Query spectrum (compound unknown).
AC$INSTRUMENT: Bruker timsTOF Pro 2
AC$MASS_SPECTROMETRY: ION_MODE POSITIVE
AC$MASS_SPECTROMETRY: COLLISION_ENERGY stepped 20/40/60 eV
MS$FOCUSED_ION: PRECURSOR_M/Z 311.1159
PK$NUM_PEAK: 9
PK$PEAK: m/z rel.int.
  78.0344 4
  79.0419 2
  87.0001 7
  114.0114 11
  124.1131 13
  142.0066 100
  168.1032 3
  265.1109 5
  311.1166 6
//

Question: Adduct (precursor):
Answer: [M+H]+
Question: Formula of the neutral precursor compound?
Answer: C15H19ClN2O3
Question: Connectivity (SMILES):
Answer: Cn1cc(Cl)cc1C(=O)N1C(C(=O)O)CC2CCCCC21
